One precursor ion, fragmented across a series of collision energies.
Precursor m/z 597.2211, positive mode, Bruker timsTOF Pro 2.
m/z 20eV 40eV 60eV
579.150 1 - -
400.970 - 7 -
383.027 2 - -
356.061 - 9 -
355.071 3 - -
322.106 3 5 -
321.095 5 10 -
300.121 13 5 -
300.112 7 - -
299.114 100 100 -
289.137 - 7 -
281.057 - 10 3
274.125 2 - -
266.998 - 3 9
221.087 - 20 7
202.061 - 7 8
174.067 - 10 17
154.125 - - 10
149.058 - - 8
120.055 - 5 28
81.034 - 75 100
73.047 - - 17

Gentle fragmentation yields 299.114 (C15H15N4O3+) as the main ion, while stronger fragmentation makes 81.034 (C5H5O+) the main ion.
Question: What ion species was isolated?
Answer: [2M+H]+
Question: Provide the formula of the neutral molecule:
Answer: C15H14N4O3
Question: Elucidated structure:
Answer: c1(-c2noc(CCC(=O)NCc3ccco3)n2)ccccn1
